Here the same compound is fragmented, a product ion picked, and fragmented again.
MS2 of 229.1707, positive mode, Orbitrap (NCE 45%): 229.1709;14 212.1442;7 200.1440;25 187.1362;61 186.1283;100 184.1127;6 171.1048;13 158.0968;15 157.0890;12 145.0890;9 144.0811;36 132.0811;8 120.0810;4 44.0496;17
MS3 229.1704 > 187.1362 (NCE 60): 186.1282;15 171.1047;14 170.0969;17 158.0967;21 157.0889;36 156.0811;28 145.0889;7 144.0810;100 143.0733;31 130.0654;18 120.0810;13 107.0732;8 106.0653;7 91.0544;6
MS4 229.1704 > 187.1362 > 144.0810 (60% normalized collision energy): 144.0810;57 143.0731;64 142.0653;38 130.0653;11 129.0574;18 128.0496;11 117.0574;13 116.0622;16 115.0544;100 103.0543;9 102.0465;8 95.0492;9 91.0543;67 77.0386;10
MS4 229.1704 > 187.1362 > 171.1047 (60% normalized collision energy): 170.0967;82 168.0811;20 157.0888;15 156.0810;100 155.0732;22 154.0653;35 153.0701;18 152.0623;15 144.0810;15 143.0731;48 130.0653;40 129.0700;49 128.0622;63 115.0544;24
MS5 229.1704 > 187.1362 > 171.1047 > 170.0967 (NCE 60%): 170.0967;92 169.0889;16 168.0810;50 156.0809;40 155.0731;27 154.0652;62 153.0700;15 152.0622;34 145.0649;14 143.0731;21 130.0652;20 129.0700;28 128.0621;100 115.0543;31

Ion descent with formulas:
C15H21N2+ -(C2H4N)-> C13H17N+ -(C3H7)-> C10H10N+
C15H21N2+ -(C2H4N)-> C13H17N+ -(CH4)-> C12H13N+ -(H)-> C12H12N+
What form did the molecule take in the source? [M+H]+. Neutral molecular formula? C15H20N2. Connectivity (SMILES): C1CC2CN3CCNCc4cccc(c43)C2C1. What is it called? Vabicaserin.
